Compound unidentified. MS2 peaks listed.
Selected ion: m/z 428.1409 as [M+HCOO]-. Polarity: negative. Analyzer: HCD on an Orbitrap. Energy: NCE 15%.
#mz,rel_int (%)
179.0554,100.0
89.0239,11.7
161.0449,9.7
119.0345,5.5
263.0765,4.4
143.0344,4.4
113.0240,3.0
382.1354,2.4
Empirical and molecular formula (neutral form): C14H25NO11. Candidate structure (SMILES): CC(=O)NC1C(O)OC(CO)C(OC2OC(CO)C(O)C(O)C2O)C1O. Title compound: N-acetyllactosamine.
